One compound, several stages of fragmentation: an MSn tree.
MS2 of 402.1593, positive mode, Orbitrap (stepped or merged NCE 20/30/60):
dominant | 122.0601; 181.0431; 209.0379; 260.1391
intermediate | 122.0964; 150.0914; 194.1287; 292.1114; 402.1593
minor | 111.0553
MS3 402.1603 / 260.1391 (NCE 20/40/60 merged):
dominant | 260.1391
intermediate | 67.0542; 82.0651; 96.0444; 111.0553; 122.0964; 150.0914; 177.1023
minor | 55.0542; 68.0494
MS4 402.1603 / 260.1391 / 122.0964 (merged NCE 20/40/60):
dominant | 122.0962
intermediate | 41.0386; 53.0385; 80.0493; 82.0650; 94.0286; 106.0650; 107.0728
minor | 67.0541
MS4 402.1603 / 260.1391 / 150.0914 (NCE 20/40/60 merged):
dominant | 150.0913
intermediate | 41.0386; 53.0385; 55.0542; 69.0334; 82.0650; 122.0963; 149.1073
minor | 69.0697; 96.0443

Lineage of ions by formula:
C19H24N5O3S+, minus C5H6N2OS gives C14H18N3O2+, minus C6H6N2O2 gives C8H12N+
C19H24N5O3S+, minus C5H6N2OS gives C14H18N3O2+, minus C5H6N2O gives C9H12NO+
ADDUCT	[M+H]+
FORMULA	C19H23N5O3S
SMILES	Cc1ccc(OCC2CCN(C(=O)CC3CSc4ncc(C)c(=O)n43)C2)nn1
